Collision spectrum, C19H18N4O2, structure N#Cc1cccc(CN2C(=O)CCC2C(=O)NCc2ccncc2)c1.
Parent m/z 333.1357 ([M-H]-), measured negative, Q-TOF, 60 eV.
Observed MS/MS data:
m/z = 69.035 78.035 82.030 102.036 107.064 116.050 116.058 130.066 144.045 156.031 157.041 161.069 197.071 203.092
RelativeIntensity = 22 339 29 999 23 377 53 190 41 49 36 32 65 23
Ion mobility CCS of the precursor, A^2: 183.2
